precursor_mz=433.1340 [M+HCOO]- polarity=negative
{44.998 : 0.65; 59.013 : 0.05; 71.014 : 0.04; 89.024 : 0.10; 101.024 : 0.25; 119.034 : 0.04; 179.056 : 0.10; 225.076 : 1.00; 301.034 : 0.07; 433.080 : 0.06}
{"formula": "C17H24O10", "diagnostic_ions": "59.013 = acetate or sugar cross-ring ion", "np_class": "Terpenoids / Monoterpenoids / Iridoids monoterpenoids", "groups": "ester; ketone; alcohol; methoxy; glycoside", "smiles": "COC(=O)C1=COC(OC2OC(CO)C(O)C(O)C2O)C2C(C)CC(=O)C12", "name": "Verbenalin", "instrument": "Orbitrap ID-X", "collision_energy": "NCE 20%"}
